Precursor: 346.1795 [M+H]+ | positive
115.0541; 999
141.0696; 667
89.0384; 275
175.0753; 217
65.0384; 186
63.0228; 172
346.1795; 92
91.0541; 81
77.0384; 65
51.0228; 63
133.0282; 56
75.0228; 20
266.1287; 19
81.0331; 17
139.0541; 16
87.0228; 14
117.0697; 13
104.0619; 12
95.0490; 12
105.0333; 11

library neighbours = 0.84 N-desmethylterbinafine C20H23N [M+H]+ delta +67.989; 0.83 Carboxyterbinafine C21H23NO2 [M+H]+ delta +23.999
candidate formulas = C13H29F2N3OS2 (+0.6 ppm), C13H29FNO6P (+1.7 ppm), C23H23NO2 (-1.9 ppm); 23 CHNOPSFCl formulas within 5 ppm
formula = C23H23NO2
fragments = 141.0696 C11H9+, 115.0541 C9H7+, 89.0384 C7H5+
diagnostic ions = 91.0541 = benzyl/tropylium; 77.0384 = phenyl
smiles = CN(Cc1cccc2ccccc12)C(=O)c1ccc2c(c1)CC(C)(C)O2
instrument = Orbitrap ID-X, MSn scans merged into one pseudo-MS2
collision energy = merged NCE 20/30/40/45/60
